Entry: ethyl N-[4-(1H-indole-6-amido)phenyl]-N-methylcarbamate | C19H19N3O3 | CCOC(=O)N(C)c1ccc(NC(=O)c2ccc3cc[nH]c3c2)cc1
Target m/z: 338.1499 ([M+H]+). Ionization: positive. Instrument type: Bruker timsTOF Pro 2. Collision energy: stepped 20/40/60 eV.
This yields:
89.0389  6 <C7H5+>; 91.0548  4 <C7H7+>; 116.0499  56 <C8H6N+>; 118.0658  29 <C8H8N+>; 121.0766  8 <C7H9N2+>; 144.0451  100 <C9H6NO+>; 165.0664  3 <C8H9N2O2+>; 264.1139  4 <C16H14N3O+>; 266.1296  8 <C16H16N3O+>; 292.1091  8 <C17H14N3O2+>; 310.1199  41 <C17H16N3O3+>; 338.1510  52 <C19H20N3O3+>
